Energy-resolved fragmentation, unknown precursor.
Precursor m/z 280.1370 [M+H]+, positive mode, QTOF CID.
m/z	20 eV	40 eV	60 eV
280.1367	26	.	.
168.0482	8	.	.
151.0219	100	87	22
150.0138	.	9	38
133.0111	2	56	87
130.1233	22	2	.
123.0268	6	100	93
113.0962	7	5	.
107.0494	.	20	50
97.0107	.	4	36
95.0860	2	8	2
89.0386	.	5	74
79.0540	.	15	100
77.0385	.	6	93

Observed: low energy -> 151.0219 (C8H7OS+) base peak; high energy -> 79.0540 (C6H7+) base peak.
Annotate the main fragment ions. 151.0219 C8H7OS+; 150.0138 C8H6OS+; 133.0111 C8H5S+; 130.1233 C7H16NO+; 123.0268 C7H7S+; 107.0494 C7H7O+; 97.0107 C5H5S+; 79.0540 C6H7+
MolecularFormula: C15H21NO2S
Compound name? rac-(1R,2R)-N-[1-(oxan-4-yl)ethyl]-2-(thiophen-3-yl)cyclopropane-1-carboxamide
Can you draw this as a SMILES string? CC(NC(=O)C1CC1c1ccsc1)C1CCOCC1
